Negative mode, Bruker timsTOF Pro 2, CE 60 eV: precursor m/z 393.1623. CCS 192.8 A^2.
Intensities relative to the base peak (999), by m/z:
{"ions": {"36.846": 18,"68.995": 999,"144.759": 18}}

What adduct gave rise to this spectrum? [M+HCOO]-. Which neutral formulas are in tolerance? C25H20N2 (+4.2 ppm), C12H27F2N2O5P (+4.4 ppm), C14H25F5N2S (-5.1 ppm), C16H23F3N2O3 (-5.7 ppm), C12H25ClN8S (+8.5 ppm); 54 CHNOPSFCl formulas within 10 ppm. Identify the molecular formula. C16H23F3N2O3. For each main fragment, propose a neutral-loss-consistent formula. 68.995 CF3-. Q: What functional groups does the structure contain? amide, piperidine, trifluoromethyl. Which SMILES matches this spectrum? CC1CC1C(=O)N1CCC(C2OCCC2NC(=O)C(F)(F)F)CC1. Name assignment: rac-2,2,2-trifluoro-N-[(2R,3S)-2-[1-(2-methylcyclopropanecarbonyl)piperidin-4-yl]oxolan-3-yl]acetamide.
